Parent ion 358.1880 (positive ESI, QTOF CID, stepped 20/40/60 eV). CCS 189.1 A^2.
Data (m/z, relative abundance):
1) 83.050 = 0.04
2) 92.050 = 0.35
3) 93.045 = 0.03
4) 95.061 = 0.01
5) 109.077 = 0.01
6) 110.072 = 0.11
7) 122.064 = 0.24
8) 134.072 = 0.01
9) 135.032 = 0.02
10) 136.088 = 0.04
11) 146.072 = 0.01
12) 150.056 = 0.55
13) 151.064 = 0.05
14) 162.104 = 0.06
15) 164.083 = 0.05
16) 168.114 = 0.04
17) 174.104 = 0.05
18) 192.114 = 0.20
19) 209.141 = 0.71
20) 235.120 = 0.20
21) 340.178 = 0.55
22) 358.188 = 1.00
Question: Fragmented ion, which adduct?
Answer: [M+H]+
Question: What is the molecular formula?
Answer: C18H23N5O3
Question: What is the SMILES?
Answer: COc1cccnc1CC(=O)NC1CCOCC1Nc1ccnc(C)n1
